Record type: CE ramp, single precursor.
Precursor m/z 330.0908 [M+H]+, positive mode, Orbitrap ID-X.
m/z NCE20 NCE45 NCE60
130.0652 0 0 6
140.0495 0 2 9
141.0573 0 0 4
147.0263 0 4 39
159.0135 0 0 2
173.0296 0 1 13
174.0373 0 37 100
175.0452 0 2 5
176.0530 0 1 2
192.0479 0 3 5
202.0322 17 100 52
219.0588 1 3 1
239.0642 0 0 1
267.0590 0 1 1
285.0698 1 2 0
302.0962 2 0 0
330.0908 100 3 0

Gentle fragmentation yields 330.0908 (C16H16N3O3S+) as the main ion, while stronger fragmentation makes 174.0373 (C10H8NS+) the main ion.
Formula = C16H15N3O3S
Smiles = Cc1nc(-c2cccs2)ccc1C(=O)NC1CCC(=O)NC1=O
Name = N-(2,6-dioxopiperidin-3-yl)-2-methyl-6-(thiophen-2-yl)pyridine-3-carboxamide
